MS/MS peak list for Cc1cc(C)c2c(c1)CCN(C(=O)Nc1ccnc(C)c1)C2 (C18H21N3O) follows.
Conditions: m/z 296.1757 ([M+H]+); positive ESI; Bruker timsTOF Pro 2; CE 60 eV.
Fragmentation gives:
- TALL (over 30%): 135.0557
- MEDIUM (5 to 30%): 115.0550	119.0243	128.0624	129.0693	134.0478	154.0655	155.0729	158.0609	173.0840
- SHORT (up to 5%): 80.0501	105.0703	144.0817	170.0973
